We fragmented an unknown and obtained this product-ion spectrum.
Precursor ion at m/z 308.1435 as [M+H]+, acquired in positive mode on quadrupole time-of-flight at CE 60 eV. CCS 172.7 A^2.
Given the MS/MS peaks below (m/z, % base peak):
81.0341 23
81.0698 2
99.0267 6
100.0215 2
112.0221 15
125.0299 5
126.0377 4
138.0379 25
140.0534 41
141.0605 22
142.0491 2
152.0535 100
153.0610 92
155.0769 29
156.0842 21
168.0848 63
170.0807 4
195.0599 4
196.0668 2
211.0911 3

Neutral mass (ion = [M+H]+): 308.1435 - 1.0073 = 307.1362 Da.
31 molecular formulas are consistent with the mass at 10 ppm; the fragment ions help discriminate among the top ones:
C12H22FN3O3S -1.2 ppm, 98%
C15H21N3O2S +2.5 ppm, 99%
C8H18FN9OS +7.5 ppm, 99%
Fragment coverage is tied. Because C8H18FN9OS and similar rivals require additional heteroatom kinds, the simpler C15H21N3O2S is chosen (+2.5 ppm; RDBE 7).
Going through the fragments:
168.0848 C9H14NS+, loss of C6H8N2O2
155.0769 C8H13NS+, loss of C7H9N2O2
153.0610 C8H11NS+, loss of C7H11N2O2
152.0535 C8H10NS+, loss of C7H12N2O2
140.0534 C7H10NS+, loss of C8H12N2O2
138.0379 C7H8NS+, loss of C8H14N2O2
81.0341 C5H5O+, loss of C10H17N3OS
Substructures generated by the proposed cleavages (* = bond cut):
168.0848 *CCc1nc(C(C)(C)C)cs1
155.0769 *Cc1nc(C(C)(C)C)cs1
153.0610 *Cc1nc(C(C)(C)C)cs1
152.0535 *Cc1nc(C(C)(C)C)cs1
The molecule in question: 3-[2-(4-tert-butyl-1,3-thiazol-2-yl)ethyl]-1-[(furan-2-yl)methyl]urea (C15H21N3O2S), SMILES CC(C)(C)c1csc(CCNC(=O)NCc2ccco2)n1.
